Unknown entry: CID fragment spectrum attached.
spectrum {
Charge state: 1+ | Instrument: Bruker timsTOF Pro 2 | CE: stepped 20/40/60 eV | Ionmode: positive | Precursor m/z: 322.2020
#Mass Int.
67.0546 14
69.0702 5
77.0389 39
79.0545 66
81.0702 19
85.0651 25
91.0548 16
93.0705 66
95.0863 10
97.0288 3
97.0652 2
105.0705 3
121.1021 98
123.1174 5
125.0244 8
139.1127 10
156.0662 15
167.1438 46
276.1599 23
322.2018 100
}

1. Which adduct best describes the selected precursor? [M+H]+
2. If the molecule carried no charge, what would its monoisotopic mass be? 321.1940
3. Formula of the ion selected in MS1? C18H28NO4+
4. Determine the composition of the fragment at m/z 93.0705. C7H9+
5. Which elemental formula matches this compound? C18H27NO4
6. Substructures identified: phenol; tertiary amine
7. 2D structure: CN(Cc1cc(=O)c(O)co1)C1CC(OCC)C12CCCCC2
